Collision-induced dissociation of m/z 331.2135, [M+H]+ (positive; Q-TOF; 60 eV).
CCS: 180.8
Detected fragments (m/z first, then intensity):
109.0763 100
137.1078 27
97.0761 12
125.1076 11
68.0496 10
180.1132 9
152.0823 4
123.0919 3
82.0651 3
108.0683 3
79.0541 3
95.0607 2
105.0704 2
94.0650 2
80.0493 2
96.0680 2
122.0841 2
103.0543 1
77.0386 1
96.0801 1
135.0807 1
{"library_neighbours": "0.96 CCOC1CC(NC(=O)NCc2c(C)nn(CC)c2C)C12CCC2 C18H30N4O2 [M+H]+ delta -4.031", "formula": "C18H26N4O2", "fragments": "180.1132 C9H14N3O+, 137.1078 C8H13N2+, 125.1076 C7H13N2+, 109.0763 C6H9N2+, 97.0761 C5H9N2+", "smiles": "CCn1nc(C)c(CNC(=O)NCCc2ccccc2OC)c1C"}
